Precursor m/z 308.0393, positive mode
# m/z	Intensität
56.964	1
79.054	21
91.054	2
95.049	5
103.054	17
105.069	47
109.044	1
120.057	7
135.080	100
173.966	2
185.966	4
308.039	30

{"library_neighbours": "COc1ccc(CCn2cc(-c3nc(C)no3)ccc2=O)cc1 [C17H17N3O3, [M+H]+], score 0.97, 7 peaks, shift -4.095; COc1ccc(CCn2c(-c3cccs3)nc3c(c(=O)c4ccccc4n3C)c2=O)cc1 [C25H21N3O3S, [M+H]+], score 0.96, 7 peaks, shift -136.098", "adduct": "[M+H]+", "formula": "C13H14BrN3O", "fragments": "135.080 C9H11O+, 105.069 C8H9+, 79.054 C6H7+", "rdbe": "8", "name": "5-bromo-N-[2-(3-methoxyphenyl)ethyl]pyrimidin-2-amine", "smiles": "COc1cccc(CCNc2ncc(Br)cn2)c1", "instrument": "Orbitrap ID-X", "collision_energy": "NCE 20/30/60 merged"}
